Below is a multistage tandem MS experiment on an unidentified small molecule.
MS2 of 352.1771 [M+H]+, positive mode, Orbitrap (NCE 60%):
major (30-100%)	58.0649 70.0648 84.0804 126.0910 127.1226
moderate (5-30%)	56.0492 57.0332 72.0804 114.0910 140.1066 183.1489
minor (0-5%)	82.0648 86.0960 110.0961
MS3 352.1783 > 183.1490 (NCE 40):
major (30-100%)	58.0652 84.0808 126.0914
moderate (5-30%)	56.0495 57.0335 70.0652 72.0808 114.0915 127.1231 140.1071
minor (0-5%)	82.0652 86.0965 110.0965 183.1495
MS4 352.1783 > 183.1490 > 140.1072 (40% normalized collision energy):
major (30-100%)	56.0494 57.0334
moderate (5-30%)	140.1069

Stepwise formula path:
C18H27ClN3O2+ -(C8H8ClNO)-> C10H19N2O+ -(C2H5N)-> C8H14NO+
{"formula": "C18H26ClN3O2", "smiles": "CCC(=O)N1CCCN(C(C)C(=O)Nc2cccc(Cl)c2C)CC1"}
